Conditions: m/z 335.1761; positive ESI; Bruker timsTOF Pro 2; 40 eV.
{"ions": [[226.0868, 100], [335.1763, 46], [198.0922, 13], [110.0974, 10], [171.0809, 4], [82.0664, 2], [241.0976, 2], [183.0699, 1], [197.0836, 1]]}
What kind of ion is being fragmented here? [M+H]+. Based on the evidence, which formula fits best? C21H22N2O2. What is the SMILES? c1(C(=O)N2CC3CCC2CC3)cncc(-c2ccc3c(c2)CCO3)c1.
